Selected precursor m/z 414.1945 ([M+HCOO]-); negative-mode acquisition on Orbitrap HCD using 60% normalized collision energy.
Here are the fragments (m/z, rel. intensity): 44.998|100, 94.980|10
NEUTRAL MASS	369.1965
FORMULA	C20H24FN5O
SMILES	O=C(CN1CCN(c2ccc(C3CC3)nn2)CC1)NCc1ccc(F)cc1
